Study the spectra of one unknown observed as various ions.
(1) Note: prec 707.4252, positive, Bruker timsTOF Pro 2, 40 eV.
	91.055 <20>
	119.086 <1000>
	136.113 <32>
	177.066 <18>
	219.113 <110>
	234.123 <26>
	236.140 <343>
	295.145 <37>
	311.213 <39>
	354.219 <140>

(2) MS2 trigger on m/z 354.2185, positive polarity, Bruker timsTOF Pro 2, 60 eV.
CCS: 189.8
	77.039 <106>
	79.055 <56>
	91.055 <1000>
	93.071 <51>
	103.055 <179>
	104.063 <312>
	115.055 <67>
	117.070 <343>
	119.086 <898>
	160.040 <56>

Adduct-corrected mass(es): 353.2090 from 707.4252 as [2M+H]+; 353.2112 from 354.2185 as [M+H]+.
Determine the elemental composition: C21H27N3O2
What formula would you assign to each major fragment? from the [M+H]+ precursor, 119.086 C9H11+; 117.070 C9H9+; 104.063 C8H8+; 103.055 C8H7+; 91.055 C7H7+
Known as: 3-[({[(4-ethylphenyl)methyl]carbamoyl}amino)methyl]-N-propylbenzamide
Propose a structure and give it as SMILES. CCCNC(=O)c1cccc(CNC(=O)NCc2ccc(CC)cc2)c1
